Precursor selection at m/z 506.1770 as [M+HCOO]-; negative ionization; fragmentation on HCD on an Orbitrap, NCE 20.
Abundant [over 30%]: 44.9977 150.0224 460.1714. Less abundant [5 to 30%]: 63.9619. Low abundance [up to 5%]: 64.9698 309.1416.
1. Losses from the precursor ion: CH2O2 (formic acid from the adduct) to 460.1714
2. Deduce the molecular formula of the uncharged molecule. C23H28FN3O4S
3. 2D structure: O=C(NCc1ccccc1CS(=O)(=O)N1CCOCC1)N1CCCC1c1ccc(F)cc1
